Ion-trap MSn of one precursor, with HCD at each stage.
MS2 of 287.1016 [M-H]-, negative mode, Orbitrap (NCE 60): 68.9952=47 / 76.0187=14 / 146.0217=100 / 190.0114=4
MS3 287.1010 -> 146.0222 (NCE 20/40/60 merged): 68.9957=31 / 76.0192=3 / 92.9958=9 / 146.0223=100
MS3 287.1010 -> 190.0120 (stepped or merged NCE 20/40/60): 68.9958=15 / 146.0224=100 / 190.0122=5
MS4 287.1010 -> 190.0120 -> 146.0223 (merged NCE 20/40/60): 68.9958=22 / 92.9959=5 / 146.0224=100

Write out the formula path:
C13H14F3N2O2- -(C7H11NO2)-> C6H3F3N-
{"formula": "C13H15F3N2O2", "smiles": "C1CCC(CNC(=O)c2ccc(C(F)(F)F)nc2)CO1"}
